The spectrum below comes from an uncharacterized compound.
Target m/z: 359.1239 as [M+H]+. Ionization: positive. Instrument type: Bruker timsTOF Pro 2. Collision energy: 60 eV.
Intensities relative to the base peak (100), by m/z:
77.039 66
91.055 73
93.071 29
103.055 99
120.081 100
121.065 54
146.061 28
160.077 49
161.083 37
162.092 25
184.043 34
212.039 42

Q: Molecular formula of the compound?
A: C16H20F2N2O3S
Q: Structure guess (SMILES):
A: Cc1cc(S(N)(=O)=O)cc(C(=O)N2CCC3(C)C(C2)C3(F)F)c1C
Q: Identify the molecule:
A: 3-{7,7-difluoro-6-methyl-3-azabicyclo[4.1.0]heptane-3-carbonyl}-4,5-dimethylbenzene-1-sulfonamide
